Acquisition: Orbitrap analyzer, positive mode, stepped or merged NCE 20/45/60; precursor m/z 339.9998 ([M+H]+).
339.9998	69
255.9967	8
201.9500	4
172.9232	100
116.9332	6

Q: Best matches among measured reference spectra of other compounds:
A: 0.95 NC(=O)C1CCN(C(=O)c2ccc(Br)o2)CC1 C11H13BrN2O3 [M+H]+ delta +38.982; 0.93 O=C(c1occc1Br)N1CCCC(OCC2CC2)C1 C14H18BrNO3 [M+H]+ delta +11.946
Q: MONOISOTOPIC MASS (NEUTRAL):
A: 338.9929
Q: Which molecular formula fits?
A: C14H14BrNO2S
Q: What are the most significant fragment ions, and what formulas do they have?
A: 255.9967 C10H11BrNO2+, 172.9232 C5H2BrO2+, 116.9332 C3H2Br+
Q: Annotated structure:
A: C(=O)(c1ccc(Br)o1)N1CCC(c2cccs2)CC1
